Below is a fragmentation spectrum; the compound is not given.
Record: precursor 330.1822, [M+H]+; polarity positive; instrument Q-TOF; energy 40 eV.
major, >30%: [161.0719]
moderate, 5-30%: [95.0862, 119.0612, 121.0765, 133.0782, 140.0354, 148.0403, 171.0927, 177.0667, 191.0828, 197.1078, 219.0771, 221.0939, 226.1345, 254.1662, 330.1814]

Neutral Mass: 329.1739
Formula: C18H23N3O3
Smiles: CN1C(=O)COC(C(=O)N2CCCC23CCC3)C1c1cccnc1
Name: rac-(5R,6S)-6-{5-azaspiro[3.4]octane-5-carbonyl}-4-methyl-5-(pyridin-3-yl)morpholin-3-one
